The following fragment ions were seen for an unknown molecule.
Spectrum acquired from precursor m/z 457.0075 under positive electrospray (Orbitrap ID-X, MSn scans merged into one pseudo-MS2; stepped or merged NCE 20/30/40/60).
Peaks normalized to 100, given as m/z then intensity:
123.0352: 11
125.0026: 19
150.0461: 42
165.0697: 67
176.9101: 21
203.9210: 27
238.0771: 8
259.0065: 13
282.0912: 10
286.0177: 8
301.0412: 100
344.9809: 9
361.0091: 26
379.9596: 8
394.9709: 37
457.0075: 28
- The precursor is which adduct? [M+H]+
- Monoisotopic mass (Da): 456.0000
- What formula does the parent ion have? C17H16BrClFN4O3+
- What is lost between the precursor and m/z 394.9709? C2H6O2
- What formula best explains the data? C17H15BrClFN4O3
- Identify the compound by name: Selumetinib
- Which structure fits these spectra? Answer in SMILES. Cn1cnc2c(F)c(Nc3ccc(Br)cc3Cl)c(C(=O)NOCCO)cc21
